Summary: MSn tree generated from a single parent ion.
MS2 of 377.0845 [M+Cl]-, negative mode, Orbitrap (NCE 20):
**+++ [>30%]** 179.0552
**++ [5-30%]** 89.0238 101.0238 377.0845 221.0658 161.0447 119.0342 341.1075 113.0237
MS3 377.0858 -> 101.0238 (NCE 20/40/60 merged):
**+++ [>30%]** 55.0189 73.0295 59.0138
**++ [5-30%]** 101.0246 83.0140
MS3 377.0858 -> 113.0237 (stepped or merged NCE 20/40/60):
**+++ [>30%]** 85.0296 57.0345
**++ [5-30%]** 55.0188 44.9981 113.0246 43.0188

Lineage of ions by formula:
C12H22ClO11- -(C8H17ClO8)-> C4H5O3-
C12H22ClO11- -(C7H17ClO8)-> C5H5O3-
Which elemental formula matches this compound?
C12H22O11
Can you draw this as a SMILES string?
C1(COC2OC(CO)C(O)C(O)C2O)OC(O)(CO)C(O)C1O
Assigned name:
6-O-alpha-D-glucopyranosyl-beta-D-fructofuranose
